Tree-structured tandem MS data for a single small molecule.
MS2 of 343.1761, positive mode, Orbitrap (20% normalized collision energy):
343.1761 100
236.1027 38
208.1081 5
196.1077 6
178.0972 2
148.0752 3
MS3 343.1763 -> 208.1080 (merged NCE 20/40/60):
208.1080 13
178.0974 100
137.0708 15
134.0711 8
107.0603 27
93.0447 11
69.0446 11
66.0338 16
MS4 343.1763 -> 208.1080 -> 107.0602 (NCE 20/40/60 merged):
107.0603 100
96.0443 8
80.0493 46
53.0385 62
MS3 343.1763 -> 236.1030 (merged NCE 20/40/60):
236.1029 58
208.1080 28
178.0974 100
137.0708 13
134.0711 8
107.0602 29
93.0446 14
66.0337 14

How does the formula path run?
C18H23N4O3+ -(C8H9NO)-> C10H14N3O2+ -(C4H7NO2)-> C6H7N2+
C18H23N4O3+ -(C7H9N)-> C11H14N3O3+
Adduct: [M+H]+
Formula: C18H22N4O3
Class: Anilides
Smiles: Cc1cc(=O)n(CC(=O)N(C)c2ccccc2)c(N2CCOCC2)n1
Name: N-METHYL-2-[4-METHYL-2-(MORPHOLIN-4-YL)-6-OXO-1,6-DIHYDROPYRIMIDIN-1-YL]-N-PHENYLACETAMIDE
